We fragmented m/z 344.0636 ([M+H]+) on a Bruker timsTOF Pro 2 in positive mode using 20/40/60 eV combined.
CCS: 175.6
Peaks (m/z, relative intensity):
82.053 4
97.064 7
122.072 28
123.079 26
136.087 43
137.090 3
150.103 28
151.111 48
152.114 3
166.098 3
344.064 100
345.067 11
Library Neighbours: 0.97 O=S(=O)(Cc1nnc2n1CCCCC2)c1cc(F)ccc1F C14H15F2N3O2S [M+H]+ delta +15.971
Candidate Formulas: C16H19Cl2NOS (-0.3 ppm), C14H15ClFN3O2S (+1.7 ppm), C11H13ClF3N3O4 (+4.8 ppm), C14H10ClN7O2 (-6.2 ppm), C15H10FN5O2S (+7.0 ppm); 102 CHNOPSFCl formulas within 10 ppm
Formula: C14H15ClFN3O2S
Fragments: 150.103 C8H12N3+; 136.087 C7H10N3+
Smiles: O=S(=O)(Cc1nnc2n1CCCCC2)c1ccc(F)c(Cl)c1
